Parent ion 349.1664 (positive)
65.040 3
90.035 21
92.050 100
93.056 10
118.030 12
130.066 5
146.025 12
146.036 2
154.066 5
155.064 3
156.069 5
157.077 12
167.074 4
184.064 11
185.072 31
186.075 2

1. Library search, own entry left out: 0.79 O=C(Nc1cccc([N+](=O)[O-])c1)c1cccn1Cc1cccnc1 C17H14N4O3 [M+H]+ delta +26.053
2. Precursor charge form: [M+H]+
3. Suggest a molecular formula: C20H20N4O2
4. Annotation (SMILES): c1c(NC(=O)c2cccn2Cc2cccnc2)cccc1C(=O)NCC
5. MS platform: Bruker timsTOF Pro 2
6. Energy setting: 60 eV
7. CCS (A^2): 179.0
